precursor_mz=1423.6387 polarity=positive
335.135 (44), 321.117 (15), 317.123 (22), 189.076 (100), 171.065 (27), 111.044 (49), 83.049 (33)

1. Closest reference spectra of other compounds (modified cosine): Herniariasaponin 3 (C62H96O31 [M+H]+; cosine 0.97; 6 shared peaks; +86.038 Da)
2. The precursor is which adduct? [M+H]+
3. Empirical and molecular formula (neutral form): C66H102O33
4. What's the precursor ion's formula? C66H103O33+
5. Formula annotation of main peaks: 189.076 C8H13O5+; 171.065 C8H11O4+; 83.049 C5H7O+
6. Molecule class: Terpene glycosides
7. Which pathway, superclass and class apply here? Terpenoids; Triterpenoids
8. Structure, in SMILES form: CC(=O)OC1C(C)OC(OC(=O)C23CCC(C)(C)CC2C2=CCC4C5(C)CCC(OC6OC(C(=O)O)C(O)C(O)C6OC6OC(CO)C(O)C(O)C6O)C(C)(C=O)C5CCC4(C)C2(C)CC3O)C(OC2OC(C)C(OC3OCC(O)C(O)C3O)C(O)C2O)C1OC1OC(CO)C(O)C1O
9. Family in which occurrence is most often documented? Caryophyllaceae
10. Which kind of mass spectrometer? Orbitrap ID-X
11. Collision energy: stepped or merged NCE 15/20/60
